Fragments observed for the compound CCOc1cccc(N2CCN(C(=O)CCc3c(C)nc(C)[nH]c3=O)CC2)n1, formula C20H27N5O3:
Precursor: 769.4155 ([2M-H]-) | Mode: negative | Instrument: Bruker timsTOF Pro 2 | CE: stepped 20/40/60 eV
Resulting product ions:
w 0-5%: 149.0719 [C8H9N2O-]
m 5-30%: 177.0675 [C9H9N2O2-]
s 30-100%: 384.2052 [C20H26N5O3-]
CCS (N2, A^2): 278.8
